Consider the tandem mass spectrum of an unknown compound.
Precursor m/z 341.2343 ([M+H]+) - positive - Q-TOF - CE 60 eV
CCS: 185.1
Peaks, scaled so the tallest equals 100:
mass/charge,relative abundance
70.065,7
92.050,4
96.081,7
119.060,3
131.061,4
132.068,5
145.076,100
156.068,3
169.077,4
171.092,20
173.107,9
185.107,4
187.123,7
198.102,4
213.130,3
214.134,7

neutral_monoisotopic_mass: 340.2263
Suggest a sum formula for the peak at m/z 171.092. C11H11N2+
Proposed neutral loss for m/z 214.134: C7H13NO
Chemical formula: C20H28N4O
Rings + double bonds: 9
Functional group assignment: amide; tertiary amine; benzene ring; piperidine; imidazole
SMILES: C1CCC(c2nc3ccccc3n2C(C)C)CN1CC(=O)NC1CC1
Name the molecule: N-cyclopropyl-2-{3-[1-(propan-2-yl)-1H-1,3-benzodiazol-2-yl]piperidin-1-yl}acetamide
